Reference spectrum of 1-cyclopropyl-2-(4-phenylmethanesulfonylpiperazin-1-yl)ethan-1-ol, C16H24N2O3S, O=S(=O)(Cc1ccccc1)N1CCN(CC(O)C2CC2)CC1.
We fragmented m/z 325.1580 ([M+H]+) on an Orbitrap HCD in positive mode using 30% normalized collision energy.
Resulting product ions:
mz:82.0650 rel:5 annotation:C5H8N+,
mz:91.0540 rel:100 annotation:C7H7+,
mz:95.0728 rel:6 annotation:C6H9N+,
mz:107.0728 rel:16 annotation:C7H9N+,
mz:151.1228 rel:6 annotation:C9H15N2+,
mz:152.1307 rel:7 annotation:C9H16N2+,
mz:243.1854 rel:14,
mz:307.1474 rel:51 annotation:C16H23N2O2S+
